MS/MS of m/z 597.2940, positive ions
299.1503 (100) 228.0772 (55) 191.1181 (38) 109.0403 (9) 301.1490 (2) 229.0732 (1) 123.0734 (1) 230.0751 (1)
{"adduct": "[2M+H]+", "formula": "C16H18N4O2", "fragments": "299.1503 C16H19N4O2+; 228.0772 C12H10N3O2+; 191.1181 C11H15N2O+", "name": "3-methyl-N-[3-(pyrrolidine-1-carbonyl)phenyl]-1H-pyrazole-5-carboxamide", "smiles": "Cc1cc(C(=O)Nc2cccc(C(=O)N3CCCC3)c2)[nH]n1", "instrument": "Bruker timsTOF Pro 2", "collision_energy": "40 eV", "ccs": "244.5"}
